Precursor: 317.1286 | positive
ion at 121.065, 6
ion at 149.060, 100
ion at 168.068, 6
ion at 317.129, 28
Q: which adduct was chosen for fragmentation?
[M+H]+
Which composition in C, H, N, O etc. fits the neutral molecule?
C20H16N2O2
Main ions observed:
168.068 C11H8N2+, 149.060 C9H9O2+, 121.065 C8H9O+
Which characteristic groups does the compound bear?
ester; benzene ring; imidazole
What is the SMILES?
CC(=O)Oc1ccc(Cn2cnc3cc4ccccc4cc32)cc1
Instrument:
Orbitrap ID-X
Energy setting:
30% (normalized)
